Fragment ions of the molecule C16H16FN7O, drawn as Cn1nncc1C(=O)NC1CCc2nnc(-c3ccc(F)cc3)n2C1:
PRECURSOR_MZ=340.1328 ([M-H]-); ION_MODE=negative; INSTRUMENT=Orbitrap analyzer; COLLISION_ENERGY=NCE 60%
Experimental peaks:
54.0346 999 C3H4N-
41.9982 549 CNO-
214.0785 142 C12H9FN3-
175.0549 135
213.1035 112
52.0191 78 C3H2N-
